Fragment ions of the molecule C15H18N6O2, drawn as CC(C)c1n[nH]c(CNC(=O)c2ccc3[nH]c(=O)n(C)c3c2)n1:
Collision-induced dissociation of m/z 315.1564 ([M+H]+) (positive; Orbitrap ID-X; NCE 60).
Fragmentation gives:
165.0665 999
175.0510 828 C9H7N2O2+
147.0559 571 C8H7N2O+
119.0608 404 C7H7N2+
92.0497 77
151.0507 36
